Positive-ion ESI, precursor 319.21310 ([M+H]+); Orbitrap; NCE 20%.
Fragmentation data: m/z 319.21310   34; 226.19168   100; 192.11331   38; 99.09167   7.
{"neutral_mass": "318.2056", "precursor_ion": "C17H27N4O2+", "fragments": "226.19168 C12H24N3O+; 192.11331 C10H14N3O+; 99.09167 C5H11N2+", "formula": "C17H26N4O2", "rdbe": "7", "groups": "amide; tertiary amine; piperidine; piperazine", "smiles": "CC1CCCCN1C(=O)CN1CCN(C(=O)c2ccc[nH]2)CC1"}
